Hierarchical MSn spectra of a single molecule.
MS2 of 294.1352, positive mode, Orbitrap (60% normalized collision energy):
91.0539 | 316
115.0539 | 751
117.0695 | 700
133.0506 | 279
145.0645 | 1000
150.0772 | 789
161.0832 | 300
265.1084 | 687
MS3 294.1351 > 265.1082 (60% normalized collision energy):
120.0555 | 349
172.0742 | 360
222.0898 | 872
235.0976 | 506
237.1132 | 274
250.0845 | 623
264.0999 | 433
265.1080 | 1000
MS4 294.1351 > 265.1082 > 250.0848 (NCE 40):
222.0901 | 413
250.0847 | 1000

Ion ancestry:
C16H16N5O+ -(CH3N)-> C15H13N4O+ -(CH3)-> C14H10N4O+
ADDUCT	[M+H-H2O]+
FORMULA	C16H17N5O2
SMILES	Cn1cnc2c(NCC(O)c3ccc4c(c3)CCO4)ncnc21
